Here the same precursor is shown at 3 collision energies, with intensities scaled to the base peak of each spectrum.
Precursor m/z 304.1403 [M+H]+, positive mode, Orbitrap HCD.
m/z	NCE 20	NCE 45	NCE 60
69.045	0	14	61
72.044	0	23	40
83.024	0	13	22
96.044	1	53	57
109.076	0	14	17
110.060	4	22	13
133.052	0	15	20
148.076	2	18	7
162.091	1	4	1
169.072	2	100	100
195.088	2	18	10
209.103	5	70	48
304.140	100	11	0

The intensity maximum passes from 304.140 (C14H18N5O3+) at low energy to 169.072 (C6H9N4O2+) at high energy.
Fragment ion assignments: 209.103 C9H13N4O2+; 195.088 C8H11N4O2+; 169.072 C6H9N4O2+; 148.076 C9H10NO+; 133.052 C8H7NO+; 110.060 C6H8NO+; 96.044 C5H6NO+
Composition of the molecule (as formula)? C14H17N5O3
Give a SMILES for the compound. COc1nc(OC)nc(N2CC(COc3cccnc3)C2)n1
